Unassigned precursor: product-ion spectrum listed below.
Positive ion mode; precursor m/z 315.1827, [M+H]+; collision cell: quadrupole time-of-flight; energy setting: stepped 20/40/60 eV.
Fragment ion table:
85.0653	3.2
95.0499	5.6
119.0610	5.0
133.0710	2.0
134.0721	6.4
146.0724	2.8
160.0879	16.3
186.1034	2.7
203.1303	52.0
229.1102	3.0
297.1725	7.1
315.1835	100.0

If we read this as [M+H]+, the neutral should be 315.1827 - 1.0073 = 314.1754 Da.
Filtering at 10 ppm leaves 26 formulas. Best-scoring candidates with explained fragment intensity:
C15H27N2O3P -1.6 ppm, 98%
C16H27ClN2O2 -2.2 ppm, 93%
C17H22N4O2 +3.7 ppm, 100%
C10H19FN10O +8.6 ppm, 100%
Result: C17H22N4O2 (+3.7 ppm, RDBE 9). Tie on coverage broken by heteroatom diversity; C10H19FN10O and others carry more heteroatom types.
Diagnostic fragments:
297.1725 C17H21N4O+, loss of water (H2O)
203.1303 C11H15N4+, loss of C6H8O2
160.0879 C9H10N3+, loss of C8H13NO2
134.0721 C7H8N3+, loss of C10H15NO2
119.0610 C7H7N2+, loss of C10H16N2O2
95.0499 C6H7O+, loss of C11H16N4O
85.0653 C5H9O+, loss of C12H14N4O
The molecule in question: 1-[4-(1H-1,3-benzodiazol-2-yl)piperazine-1-carbonyl]cyclopentan-1-ol (C17H22N4O2), SMILES O=C(N1CCN(c2nc3ccccc3[nH]2)CC1)C1(O)CCCC1.
